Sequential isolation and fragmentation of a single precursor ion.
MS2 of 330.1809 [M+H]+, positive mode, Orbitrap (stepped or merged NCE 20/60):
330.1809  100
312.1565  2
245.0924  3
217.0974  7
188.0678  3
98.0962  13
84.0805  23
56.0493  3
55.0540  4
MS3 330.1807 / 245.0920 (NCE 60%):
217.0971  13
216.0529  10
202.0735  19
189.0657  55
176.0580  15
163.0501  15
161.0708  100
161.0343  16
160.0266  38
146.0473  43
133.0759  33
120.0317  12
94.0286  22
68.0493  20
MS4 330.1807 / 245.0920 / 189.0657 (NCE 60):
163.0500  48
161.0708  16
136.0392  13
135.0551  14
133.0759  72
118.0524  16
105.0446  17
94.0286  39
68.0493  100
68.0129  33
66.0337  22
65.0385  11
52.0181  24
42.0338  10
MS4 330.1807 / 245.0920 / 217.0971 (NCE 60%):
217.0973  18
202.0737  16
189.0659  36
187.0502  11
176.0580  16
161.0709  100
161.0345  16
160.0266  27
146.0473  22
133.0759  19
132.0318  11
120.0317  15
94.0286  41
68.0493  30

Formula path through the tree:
C18H24N3O3+, minus C5H11N gives C13H13N2O3+, minus C3H4O gives C10H9N2O2+
C18H24N3O3+, minus C5H11N gives C13H13N2O3+, minus CO gives C12H13N2O2+
Formula	C18H23N3O3
Smiles	CCc1nc2cc3c(cc2n1CC(=O)N1CCCCC1)OCCO3
